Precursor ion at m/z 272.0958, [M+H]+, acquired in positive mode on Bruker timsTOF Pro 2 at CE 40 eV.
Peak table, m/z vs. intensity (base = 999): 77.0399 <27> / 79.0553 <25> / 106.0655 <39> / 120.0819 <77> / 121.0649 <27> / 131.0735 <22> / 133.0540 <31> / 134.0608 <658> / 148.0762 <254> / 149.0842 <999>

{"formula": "C12H17NO4S", "smiles": "COCCS(=O)(=O)N1CCOc2cc(C)ccc21"}
